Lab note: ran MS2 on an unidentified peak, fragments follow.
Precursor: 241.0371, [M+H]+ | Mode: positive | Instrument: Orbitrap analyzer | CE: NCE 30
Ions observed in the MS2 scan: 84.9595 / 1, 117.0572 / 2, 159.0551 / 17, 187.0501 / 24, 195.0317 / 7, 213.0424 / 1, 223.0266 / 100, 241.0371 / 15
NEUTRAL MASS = 240.0302
PRECURSOR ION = C10H10ClN2O3+
FRAGMENTS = 223.0266 C10H8ClN2O2+, 187.0501 C10H7N2O2+, 159.0551 C9H7N2O+
NEUTRAL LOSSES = H2O (water) to 223.0266
FORMULA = C10H9ClN2O3
RDBE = 7
GROUPS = carboxylic acid; urea; benzene ring; aryl chloride
SMILES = O=C(O)c1ccc(Cl)c(N2CCNC2=O)c1
NAME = 4-chloro-3-(2-oxoimidazolidin-1-yl)benzoic acid
